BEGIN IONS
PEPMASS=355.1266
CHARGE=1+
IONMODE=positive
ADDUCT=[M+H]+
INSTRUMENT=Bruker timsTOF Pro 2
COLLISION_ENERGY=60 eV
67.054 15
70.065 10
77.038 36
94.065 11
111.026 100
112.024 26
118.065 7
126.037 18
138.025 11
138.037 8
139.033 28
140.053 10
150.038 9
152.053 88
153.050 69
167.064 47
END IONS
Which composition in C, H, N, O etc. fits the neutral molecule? C15H22N4O2S2. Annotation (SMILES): Cc1nc2c(s1)C(N(C)S(=O)(=O)c1c[nH]c(C(C)C)n1)CCC2.
